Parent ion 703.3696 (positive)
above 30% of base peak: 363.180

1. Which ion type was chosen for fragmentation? [2M+Na]+
2. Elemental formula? C19H24N4O2
3. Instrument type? Bruker timsTOF Pro 2
4. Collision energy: 40 eV
5. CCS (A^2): 266.3
